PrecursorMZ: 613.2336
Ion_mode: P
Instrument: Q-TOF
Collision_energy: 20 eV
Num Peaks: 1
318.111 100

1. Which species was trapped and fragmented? [2M+Na]+
2. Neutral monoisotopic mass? 295.1220
3. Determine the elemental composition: C15H18FNO4
4. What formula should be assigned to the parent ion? C30H36F2N2NaO8+
